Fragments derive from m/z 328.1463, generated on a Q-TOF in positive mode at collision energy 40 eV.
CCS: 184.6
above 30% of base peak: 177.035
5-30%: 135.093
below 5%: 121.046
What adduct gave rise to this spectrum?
[M+H]+
Neutral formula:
C18H18FN3O2
Determine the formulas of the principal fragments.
177.035 C10H6FO2+, 121.046 C8H6F+
Top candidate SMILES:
Cc1c(C(=O)N2CCCC2c2cnn(C)c2)oc2ccc(F)cc12
